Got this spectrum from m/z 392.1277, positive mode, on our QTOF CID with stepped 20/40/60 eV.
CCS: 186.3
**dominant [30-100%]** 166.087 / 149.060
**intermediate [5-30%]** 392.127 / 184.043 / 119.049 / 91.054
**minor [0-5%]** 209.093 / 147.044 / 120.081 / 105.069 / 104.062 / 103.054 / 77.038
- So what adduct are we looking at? [M+H]+
- From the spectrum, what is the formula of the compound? C18H21N3O5S
- Peak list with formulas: 184.043 C8H10NO2S+, 166.087 C9H12NO2+, 149.060 C9H9O2+, 119.049 C8H7O+, 91.054 C7H7+
- Annotated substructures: sulfonamide; urea; benzene ring
- Proposed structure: CC(NC(=O)NCCc1ccc2c(c1)OCO2)c1cccc(S(N)(=O)=O)c1
